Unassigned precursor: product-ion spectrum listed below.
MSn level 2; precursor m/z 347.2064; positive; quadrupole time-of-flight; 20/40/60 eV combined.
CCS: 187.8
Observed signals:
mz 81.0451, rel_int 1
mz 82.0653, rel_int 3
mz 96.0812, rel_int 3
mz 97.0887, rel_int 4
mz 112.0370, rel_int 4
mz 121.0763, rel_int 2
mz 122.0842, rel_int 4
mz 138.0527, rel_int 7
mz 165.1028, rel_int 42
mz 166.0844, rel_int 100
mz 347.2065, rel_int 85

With [M+H]+ as the ion type, we get M = 347.2064 - 1.0073 = 346.1991.
10 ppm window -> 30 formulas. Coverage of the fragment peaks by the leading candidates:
C16H25F3N4O +3.1 ppm, 100%
C14H22N10O +3.8 ppm, 100%
C18H26N4O3 -3.9 ppm, 100%
Coverage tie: C16H25F3N4O and C14H22N10O. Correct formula C16H25F3N4O, mass error +3.1 ppm, RDBE 5.
Here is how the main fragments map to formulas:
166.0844 C7H11F3N+, loss of C9H15N3O
165.1028 C9H13N2O+, loss of C7H13F3N2
138.0527 C5H7F3N+, loss of C11H19N3O
122.0842 C7H10N2+, loss of C9H16F3N2O
112.0370 C3H5F3N+, loss of C13H21N3O
97.0887 C6H11N+, loss of C10H15F3N3O
82.0653 C5H8N+, loss of C11H18F3N3O
Top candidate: 3-tert-butyl-1-methyl-N-[1-methyl-6-(trifluoromethyl)piperidin-3-yl]-1H-pyrazole-5-carboxamide, C16H25F3N4O, SMILES CC(C)(C)c1cc(C(=O)NC2CCC(C(F)(F)F)N(C)C2)n(C)n1
